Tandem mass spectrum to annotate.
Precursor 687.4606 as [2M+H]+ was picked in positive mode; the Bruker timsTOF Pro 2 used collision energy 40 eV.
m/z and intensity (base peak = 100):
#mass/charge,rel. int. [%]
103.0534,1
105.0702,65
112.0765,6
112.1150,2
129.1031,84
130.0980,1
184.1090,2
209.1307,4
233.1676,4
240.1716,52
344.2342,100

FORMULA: C20H29N3O2
SMILES: CC(c1ccccc1)N(CC1CCC1)C(=O)NC1CCC(=O)N(C)C1
